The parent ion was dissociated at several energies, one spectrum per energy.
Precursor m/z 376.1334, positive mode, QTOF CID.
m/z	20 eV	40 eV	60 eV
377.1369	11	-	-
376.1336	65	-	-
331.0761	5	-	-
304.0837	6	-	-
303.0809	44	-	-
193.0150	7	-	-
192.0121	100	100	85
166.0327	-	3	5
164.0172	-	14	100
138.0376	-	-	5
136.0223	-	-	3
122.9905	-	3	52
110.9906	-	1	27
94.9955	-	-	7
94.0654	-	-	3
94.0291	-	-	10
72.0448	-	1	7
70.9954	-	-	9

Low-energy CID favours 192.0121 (C9H6NO2S+), whereas high-energy CID favours 164.0172 (C8H6NOS+).
{"adduct": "[M+H]+", "fragments": "303.0809 C15H15N2O3S+, 192.0121 C9H6NO2S+, 164.0172 C8H6NOS+, 110.9906 C5H3OS+, 94.0291 C5H4NO+", "formula": "C18H21N3O4S", "smiles": "Cc1sc(-c2ccco2)nc1C(=O)N1C(C(=O)N(C)C)CC2OCCC21"}
